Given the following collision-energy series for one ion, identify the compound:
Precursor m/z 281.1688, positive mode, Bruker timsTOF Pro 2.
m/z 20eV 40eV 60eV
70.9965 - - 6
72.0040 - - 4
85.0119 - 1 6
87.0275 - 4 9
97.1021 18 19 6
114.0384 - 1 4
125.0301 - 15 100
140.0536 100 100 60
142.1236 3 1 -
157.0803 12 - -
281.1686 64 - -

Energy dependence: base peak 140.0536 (C7H10NS+) at low CE -> 125.0301 (C6H7NS+) at high CE.
Which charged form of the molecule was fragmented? [M+H]+. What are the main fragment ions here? 157.0803 C7H13N2S+; 140.0536 C7H10NS+; 125.0301 C6H7NS+; 97.1021 C7H13+. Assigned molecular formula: C15H24N2OS. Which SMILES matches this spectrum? CCc1csc(C(C)NC(=O)C2CCC(C)CC2)n1. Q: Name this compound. (1r,4r)-N-[1-(4-ethyl-1,3-thiazol-2-yl)ethyl]-4-methylcyclohexane-1-carboxamide.
